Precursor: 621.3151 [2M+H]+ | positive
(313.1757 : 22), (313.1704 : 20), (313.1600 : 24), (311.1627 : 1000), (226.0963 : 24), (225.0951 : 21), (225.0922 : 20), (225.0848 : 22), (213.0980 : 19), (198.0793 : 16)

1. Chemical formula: C16H18N6O
2. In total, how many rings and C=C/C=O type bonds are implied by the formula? 11
3. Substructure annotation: alcohol, pyridine
4. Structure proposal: OCC(CNc1ccc2nnc(-c3ccncc3)n2n1)C1CC1
5. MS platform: Bruker timsTOF Pro 2
6. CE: stepped 20/40/60 eV
